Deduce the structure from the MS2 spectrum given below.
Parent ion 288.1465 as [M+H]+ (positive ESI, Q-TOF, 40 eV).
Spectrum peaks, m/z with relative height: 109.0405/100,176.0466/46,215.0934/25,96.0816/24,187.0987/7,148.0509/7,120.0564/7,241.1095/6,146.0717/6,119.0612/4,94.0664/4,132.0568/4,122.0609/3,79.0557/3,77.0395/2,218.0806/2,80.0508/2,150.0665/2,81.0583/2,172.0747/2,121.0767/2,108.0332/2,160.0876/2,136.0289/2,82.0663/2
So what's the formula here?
C14H17N5O2
Enter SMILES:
Cn1ccc(-c2cc(C(=O)NC3CC4(C3)CC4N)no2)n1
